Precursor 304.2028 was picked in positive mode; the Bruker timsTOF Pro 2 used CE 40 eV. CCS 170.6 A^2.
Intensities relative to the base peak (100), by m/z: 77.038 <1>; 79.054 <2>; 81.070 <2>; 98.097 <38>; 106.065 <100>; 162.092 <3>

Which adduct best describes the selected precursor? [M+H]+
What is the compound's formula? C17H25N3O2
Any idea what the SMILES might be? O=C(NCc1ccc(C(=O)NCC)cc1)C1(N)CCCCC1
Assigned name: 4-{[(1-aminocyclohexyl)formamido]methyl}-N-ethylbenzamide
